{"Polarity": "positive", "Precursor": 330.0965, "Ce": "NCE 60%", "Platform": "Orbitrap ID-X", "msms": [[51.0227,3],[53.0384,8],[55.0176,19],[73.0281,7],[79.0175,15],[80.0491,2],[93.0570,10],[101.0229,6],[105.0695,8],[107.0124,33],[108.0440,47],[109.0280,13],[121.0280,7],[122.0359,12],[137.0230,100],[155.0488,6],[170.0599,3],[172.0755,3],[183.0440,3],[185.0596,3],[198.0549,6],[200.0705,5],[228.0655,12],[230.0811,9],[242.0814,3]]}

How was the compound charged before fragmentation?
[M+H]+
Monoisotopic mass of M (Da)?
329.0899
What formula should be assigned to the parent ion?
C17H16NO6+
Dominant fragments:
137.0230 C7H5O3+, 108.0440 C6H6NO+, 107.0124 C6H3O2+, 79.0175 C5H3O+, 55.0176 C3H3O+
Propose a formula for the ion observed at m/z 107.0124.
C6H3O2+
Neutral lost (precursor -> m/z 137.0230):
C10H11NO3
What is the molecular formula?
C17H15NO6
Number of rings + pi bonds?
11
Please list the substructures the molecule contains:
carboxylic acid, amide, benzene ring
Which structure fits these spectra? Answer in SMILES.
O=C(O)CCC(=O)Nc1ccc(Oc2ccc3c(c2)OCO3)cc1
What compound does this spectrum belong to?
4-[4-(1,3-benzodioxol-5-yloxy)anilino]-4-oxobutanoic acid
